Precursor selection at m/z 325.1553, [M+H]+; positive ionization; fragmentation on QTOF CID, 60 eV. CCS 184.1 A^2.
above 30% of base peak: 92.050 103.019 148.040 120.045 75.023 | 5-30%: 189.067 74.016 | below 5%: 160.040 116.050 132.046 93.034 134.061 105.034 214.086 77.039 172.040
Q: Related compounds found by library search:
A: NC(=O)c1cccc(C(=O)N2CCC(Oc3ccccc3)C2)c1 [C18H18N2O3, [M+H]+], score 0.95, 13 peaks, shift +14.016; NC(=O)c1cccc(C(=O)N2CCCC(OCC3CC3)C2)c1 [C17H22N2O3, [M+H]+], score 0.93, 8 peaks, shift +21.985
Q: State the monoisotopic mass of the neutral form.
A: 324.1474
Q: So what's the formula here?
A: C19H20N2O3
Q: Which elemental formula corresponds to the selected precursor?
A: C19H21N2O3+
Q: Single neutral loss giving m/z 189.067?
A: C9H12O
Q: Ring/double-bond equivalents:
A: 11
Q: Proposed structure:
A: NC(=O)c1cccc(C(=O)N2CCC(Oc3ccccc3)CC2)c1
